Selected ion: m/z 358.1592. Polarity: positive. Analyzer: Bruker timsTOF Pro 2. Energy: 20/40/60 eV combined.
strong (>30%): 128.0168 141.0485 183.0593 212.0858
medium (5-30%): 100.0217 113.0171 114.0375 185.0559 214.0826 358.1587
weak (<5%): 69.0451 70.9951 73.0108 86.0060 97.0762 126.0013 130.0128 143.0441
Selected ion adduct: [M+H]+. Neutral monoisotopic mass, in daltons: 357.1511. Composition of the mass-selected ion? C19H24N3O2S+. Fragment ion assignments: 212.0858 C9H14N3OS+; 183.0593 C8H11N2OS+; 141.0485 C6H9N2S+; 113.0171 C4H5N2S+; 100.0217 C4H6NS+. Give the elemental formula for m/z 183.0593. C8H11N2OS+. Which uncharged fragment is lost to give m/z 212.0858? C10H10O. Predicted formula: C19H23N3O2S. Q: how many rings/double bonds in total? 10. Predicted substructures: amide, phenol, tertiary amine, benzene ring, thiazole. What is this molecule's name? N-ethyl-N-(4-{[4-(4-hydroxyphenyl)-1,2,3,6-tetrahydropyridin-1-yl]methyl}-1,3-thiazol-2-yl)acetamide. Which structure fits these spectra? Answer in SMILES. CCN(C(C)=O)c1nc(CN2CC=C(c3ccc(O)cc3)CC2)cs1.
